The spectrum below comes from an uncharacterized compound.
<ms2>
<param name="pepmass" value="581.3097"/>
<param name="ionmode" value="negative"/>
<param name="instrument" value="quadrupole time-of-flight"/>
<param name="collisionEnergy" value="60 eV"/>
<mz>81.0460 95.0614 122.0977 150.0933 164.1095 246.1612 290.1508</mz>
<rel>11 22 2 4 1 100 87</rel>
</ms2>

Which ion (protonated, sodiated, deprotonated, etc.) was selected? [2M-H]-
Predicted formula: C15H21N3O3
Rings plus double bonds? 7
functional_groups: carboxylic acid; amide; piperidine; pyrazole
Top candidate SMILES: Cc1cc(C(=O)N2CCC(C(=O)O)C3CCCC32)n(C)n1
